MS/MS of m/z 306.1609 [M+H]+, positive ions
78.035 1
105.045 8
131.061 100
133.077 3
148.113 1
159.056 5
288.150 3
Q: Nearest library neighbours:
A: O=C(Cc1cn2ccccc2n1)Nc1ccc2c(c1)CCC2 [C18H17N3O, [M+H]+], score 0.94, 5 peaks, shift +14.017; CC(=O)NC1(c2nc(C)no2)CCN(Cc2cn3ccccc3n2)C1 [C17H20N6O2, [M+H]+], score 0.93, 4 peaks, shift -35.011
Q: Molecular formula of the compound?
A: C19H19N3O
Q: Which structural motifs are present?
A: amide, benzene ring, pyridine, imidazole
Q: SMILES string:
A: O=C(Cc1cn2ccccc2n1)Nc1cccc2c1CCCC2
Q: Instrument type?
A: Bruker timsTOF Pro 2
Q: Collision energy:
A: 40 eV
Q: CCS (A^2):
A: 178.8
